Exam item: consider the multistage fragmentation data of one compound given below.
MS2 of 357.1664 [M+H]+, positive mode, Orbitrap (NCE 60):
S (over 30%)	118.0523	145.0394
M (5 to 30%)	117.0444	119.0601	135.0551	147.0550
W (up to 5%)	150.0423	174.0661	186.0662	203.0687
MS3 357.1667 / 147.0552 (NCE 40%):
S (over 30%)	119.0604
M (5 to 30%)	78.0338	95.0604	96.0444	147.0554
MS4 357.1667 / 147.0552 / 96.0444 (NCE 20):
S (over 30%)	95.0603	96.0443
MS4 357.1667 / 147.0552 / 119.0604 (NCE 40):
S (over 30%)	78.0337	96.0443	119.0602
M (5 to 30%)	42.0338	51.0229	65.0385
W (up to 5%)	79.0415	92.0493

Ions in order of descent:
C17H21N6O3+, minus C9H14N4O2 gives C8H7N2O+, minus C3HN gives C5H6NO+
C17H21N6O3+, minus C9H14N4O2 gives C8H7N2O+, minus CO gives C7H7N2+
{"formula": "C17H20N6O3", "smiles": "CCn1c(C2CC(OC)CN2C(=O)c2ccc3nccn3c2)n[nH]c1=O"}
